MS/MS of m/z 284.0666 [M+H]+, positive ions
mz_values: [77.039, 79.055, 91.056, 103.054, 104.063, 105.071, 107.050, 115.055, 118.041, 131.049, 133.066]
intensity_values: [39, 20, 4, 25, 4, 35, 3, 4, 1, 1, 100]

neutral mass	283.0591
formula	C12H11F2N3OS
precursor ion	C12H12F2N3OS+
fragments	133.066 C9H9O+, 115.055 C9H7+, 103.054 C8H7+
rdbe	8
groups	benzene ring
name	5-(difluoromethyl)-N-[(2,3-dihydro-1-benzofuran-5-yl)methyl]-1,3,4-thiadiazol-2-amine
smiles	FC(F)c1nnc(NCc2ccc3c(c2)CCO3)s1
instrument	Bruker timsTOF Pro 2
collision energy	60 eV
ccs	232.2
